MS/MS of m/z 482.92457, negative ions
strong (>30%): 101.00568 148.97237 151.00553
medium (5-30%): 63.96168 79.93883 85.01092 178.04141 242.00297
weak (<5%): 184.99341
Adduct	[M-H]-
Formula	C18H14BrClN2O3S2
Rdbe	12
Name	4-bromo-N-(3-(4-chlorophenyl)-5,5-dioxidotetrahydrothieno[3,4-d][1,3]thiazol-2(3H)-ylidene)benzamide
Smiles	O=C(N=C1SC2CS(=O)(=O)CC2N1c1ccc(Cl)cc1)c1ccc(Br)cc1
Instrument	Orbitrap ID-X
Collision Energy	merged NCE 15/20/60
